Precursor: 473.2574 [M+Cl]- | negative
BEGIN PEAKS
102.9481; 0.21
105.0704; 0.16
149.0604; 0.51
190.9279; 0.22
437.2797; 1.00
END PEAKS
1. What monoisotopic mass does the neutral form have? 438.2882
2. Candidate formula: C27H38N2O3
3. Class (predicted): Benzoic acids and derivatives
4. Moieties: amide, methoxy, benzene ring
5. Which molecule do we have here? Veledimex
6. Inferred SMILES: CCCC(N(NC(=O)c1cccc(OC)c1CC)C(=O)c1cc(C)cc(C)c1)C(C)(C)C
7. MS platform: Orbitrap ID-X
8. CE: NCE 15/20/60 merged
